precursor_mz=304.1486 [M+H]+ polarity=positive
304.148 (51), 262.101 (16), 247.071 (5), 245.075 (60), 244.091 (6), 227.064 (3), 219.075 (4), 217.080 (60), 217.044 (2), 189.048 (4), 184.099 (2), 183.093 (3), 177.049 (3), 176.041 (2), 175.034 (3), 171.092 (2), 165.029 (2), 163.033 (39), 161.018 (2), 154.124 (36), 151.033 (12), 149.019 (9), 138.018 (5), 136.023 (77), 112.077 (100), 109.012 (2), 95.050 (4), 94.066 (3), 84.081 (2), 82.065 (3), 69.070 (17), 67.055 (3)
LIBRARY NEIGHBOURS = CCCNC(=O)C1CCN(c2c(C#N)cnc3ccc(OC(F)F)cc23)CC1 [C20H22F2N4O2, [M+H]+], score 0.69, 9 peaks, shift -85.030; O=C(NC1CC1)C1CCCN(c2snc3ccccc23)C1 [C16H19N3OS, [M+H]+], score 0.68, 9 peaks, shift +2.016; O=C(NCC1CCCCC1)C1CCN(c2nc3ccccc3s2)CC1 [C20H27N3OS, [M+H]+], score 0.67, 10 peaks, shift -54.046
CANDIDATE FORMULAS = C11H24F2NO4P (+0.7 ppm), C11H16F3N7 (-2.0 ppm), C16H21N3OS (+2.6 ppm), C21H18FN (-3.3 ppm), C16H18FN3O2 (+10.0 ppm); 29 CHNOPSFCl formulas within 10 ppm
FORMULA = C16H21N3OS
RDBE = 8
SMILES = CC(C)NC(=O)C1CCN(c2snc3ccccc23)CC1
NAME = 1-(2,1-benzothiazol-3-yl)-N-(propan-2-yl)piperidine-4-carboxamide
INSTRUMENT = Bruker timsTOF Pro 2
COLLISION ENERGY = 40 eV
CCS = 173.8
